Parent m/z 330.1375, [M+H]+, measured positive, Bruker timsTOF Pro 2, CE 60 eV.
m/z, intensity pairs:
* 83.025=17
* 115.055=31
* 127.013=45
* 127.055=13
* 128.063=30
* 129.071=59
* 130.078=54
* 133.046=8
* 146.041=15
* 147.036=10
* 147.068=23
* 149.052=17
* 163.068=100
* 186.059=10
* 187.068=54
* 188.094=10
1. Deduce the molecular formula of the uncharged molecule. C16H16FN5O2
2. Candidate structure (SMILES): N1(c2ccc(F)cc2C#N)CCC(NC(C)=O)(c2nc(C)no2)C1
